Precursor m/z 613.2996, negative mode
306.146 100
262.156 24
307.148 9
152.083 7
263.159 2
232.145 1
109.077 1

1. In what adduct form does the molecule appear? [2M-H]-
2. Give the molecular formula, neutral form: C15H21N3O4
3. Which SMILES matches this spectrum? CC(C)c1cc(C(=O)N2CC3COCCC3(C(=O)O)C2)n[nH]1
4. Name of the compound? (3aS,7aS)-2-[5-(propan-2-yl)-1H-pyrazole-3-carbonyl]-octahydropyrano[3,4-c]pyrrole-7a-carboxylic acid
5. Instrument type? Bruker timsTOF Pro 2
6. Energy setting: stepped 20/40/60 eV
7. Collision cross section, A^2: 246.1
